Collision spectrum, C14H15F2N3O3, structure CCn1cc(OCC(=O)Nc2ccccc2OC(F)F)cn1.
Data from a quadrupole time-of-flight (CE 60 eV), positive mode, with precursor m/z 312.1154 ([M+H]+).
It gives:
Tall (>30%): 77.039, 91.042 [C6H5N+], 97.043, 104.050 [C7H6N+], 106.066, 119.037 [C7H5NO+], 120.044 [C7H6NO+], 132.045 [C8H6NO+], 134.061. Medium (5-30%): 69.046 [C3H5N2+], 79.055, 85.040 [C3H5N2O+], 93.034, 105.035, 116.051, 124.056 [C7H7FN+].
